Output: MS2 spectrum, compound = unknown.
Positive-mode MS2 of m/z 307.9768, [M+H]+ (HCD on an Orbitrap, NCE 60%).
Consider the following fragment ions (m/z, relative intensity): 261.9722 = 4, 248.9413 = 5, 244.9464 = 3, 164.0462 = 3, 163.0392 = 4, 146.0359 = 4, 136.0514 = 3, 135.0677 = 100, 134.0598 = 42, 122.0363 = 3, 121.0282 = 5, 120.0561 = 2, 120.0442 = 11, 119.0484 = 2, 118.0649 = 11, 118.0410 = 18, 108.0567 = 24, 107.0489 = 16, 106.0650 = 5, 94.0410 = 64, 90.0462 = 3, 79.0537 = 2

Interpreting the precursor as [M+H]+ gives M = 307.9768 - 1.0073, i.e. 306.9695 Da.
The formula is C9H10INO3 (-3.3 ppm, RDBE 5).
Assigned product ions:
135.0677 C8H9NO+, loss of CH2IO2
134.0598 C8H8NO+, loss of CH3IO2
118.0410 C8H6O+, loss of CH5INO2
108.0567 C7H8O+, loss of C2H3INO2
94.0410 C6H6O+, loss of C3H5INO2
Explained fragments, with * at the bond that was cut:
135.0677 *c1cc(CC(*)N)ccc1O
134.0598 *c1cc(CC(*)N)ccc1O
108.0567 *Cc1ccc(O)c(*)c1
94.0410 *c1ccc(O)c(*)c1
Which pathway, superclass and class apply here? Amino acids and Peptides > Small peptides
Genus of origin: Homo
Result: 3-Iodo-L-tyrosine | C9H10INO3 | NC(Cc1ccc(O)c(I)c1)C(=O)O
